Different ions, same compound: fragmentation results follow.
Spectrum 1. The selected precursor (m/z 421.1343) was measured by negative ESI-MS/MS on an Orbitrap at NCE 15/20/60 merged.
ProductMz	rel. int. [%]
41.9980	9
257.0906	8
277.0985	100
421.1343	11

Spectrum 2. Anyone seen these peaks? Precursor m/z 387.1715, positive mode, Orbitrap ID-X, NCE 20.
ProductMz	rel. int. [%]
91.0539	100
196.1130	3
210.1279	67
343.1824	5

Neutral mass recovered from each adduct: 386.1649 from 421.1343 as [M+Cl]-; 386.1642 from 387.1715 as [M+H]+.
Q: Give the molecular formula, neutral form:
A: C21H23FN2O4
Q: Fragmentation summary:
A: from the [M+Cl]- precursor, 277.0985 C17H13N2O2-; 41.9980 CNO-
Q: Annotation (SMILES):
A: CC(NC(=O)C(Cc1ccccc1)NC(=O)OCc1ccccc1)C(=O)CF
